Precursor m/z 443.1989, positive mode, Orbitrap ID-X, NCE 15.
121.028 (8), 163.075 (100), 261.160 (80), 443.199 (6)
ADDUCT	[M+H]+
FORMULA	C22H24F2N6O2
FRAGMENTS	261.160 C15H21N2O2+, 163.075 C10H11O2+, 121.028 C7H5O2+
RDBE	13
SMILES	CC(C)Oc1ccc(C(=O)N2CCN(Cc3nnnn3-c3ccc(F)c(F)c3)CC2)cc1
